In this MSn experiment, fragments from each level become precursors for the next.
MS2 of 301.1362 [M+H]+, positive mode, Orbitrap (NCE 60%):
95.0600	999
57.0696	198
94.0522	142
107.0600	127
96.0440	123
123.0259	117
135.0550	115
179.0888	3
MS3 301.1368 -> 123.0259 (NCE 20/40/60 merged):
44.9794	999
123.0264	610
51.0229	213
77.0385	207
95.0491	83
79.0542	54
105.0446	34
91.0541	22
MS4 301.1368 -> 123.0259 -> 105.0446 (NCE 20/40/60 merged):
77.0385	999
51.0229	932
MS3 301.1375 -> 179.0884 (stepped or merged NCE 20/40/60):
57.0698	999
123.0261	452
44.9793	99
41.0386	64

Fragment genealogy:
C17H21N2OS+ -(C10H14N2O)-> C7H7S+
C17H21N2OS+ -(C6H6N2O)-> C11H15S+
- Which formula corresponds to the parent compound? C17H20N2OS
- Output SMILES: c1cc(SCC(=O)Nc2ccccn2)ccc1C(C)(C)C
- Compound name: 2-[(4-tert-butylphenyl)sulfanyl]-N-(pyridin-2-yl)acetamide
